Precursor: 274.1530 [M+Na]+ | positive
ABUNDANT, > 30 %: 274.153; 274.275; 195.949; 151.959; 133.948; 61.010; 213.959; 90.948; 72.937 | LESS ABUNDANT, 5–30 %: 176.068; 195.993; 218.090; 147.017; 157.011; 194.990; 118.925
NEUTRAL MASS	251.1634
FORMULA	C13H21N3O2
FRAGMENTS	218.090 C9H13N3NaO2+; 147.017 C5H4N2NaO2+
GROUPS	amide, pyrrolidine
NAME	3-(3-tert-butyl-1,2,4-oxadiazol-5-yl)-1-(pyrrolidin-1-yl)propan-1-one
SMILES	CC(C)(C)c1noc(CCC(=O)N2CCCC2)n1
INSTRUMENT	Orbitrap ID-X
COLLISION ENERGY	NCE 20/30/60 merged
